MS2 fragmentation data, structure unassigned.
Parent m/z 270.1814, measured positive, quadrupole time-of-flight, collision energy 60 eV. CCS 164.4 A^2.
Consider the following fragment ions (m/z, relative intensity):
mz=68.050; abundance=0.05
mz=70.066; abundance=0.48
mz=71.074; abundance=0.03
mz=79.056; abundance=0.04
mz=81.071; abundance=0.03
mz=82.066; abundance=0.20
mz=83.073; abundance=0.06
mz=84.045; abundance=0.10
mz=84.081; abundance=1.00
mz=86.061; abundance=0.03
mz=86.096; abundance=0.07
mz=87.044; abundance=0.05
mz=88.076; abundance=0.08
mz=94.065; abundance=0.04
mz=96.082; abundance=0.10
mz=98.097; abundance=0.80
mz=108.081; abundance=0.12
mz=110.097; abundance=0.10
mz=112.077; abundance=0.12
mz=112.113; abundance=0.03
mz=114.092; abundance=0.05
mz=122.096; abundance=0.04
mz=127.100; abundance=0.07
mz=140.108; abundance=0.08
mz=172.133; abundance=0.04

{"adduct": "[M+H]+", "neutral_mass": "269.1739", "precursor_ion": "C13H24N3O3+", "fragments": "112.077 C6H10NO+, 110.097 C7H12N+, 108.081 C7H10N+, 98.097 C6H12N+, 84.081 C5H10N+, 84.045 C4H6NO+, 82.066 C5H8N+, 70.066 C4H8N+", "formula": "C13H23N3O3", "rdbe": "4", "groups": "methoxy, tertiary amine, morpholine", "smiles": "C(C)c1nnc(CN2CC(COC)OC(C)(C)C2)o1"}
